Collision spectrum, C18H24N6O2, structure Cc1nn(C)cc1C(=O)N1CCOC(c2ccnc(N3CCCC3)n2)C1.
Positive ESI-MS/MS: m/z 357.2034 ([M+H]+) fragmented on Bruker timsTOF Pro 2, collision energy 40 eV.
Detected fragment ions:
strong (>30%): 123.056 [C6H7N2O+] 166.098 [C8H12N3O+] 192.114 [C10H14N3O+]
medium (5-30%): 150.067 [C7H8N3O+]
weak (<5%): 190.098 [C10H12N3O+]
